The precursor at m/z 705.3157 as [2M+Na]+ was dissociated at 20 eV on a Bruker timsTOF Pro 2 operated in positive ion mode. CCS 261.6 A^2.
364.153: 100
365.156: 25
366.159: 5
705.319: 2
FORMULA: C20H23NO4
FRAGMENTS: 364.153 C20H23NNaO4+
